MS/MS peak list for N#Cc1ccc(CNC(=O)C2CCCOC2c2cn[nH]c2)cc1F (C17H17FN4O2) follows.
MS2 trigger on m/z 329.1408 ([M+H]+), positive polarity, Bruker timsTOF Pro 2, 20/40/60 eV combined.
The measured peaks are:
>30%: 134.041 [C8H5FN+]	153.103	329.142 [C17H18FN4O2+]
5-30%: 80.050 [C5H6N+]	81.045 [C4H5N2+]	107.030 [C7H4F+]	107.061 [C6H7N2+]	135.092 [C8H11N2+]
CCS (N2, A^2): 171.4
